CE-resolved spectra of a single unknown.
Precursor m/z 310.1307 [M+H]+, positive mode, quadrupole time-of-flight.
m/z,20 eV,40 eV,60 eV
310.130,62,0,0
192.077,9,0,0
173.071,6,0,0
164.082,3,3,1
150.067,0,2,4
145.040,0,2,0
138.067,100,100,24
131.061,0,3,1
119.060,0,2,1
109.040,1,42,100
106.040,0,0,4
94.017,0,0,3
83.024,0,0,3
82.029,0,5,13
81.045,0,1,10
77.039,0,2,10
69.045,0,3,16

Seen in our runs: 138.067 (C6H8N3O+) tops the low-energy scan, 109.040 (C5H5N2O+) tops the high-energy scan.
FORMULA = C16H15N5O2
SMILES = COc1ccnc(N2CC(c3nc(-c4ccccc4)no3)C2)n1
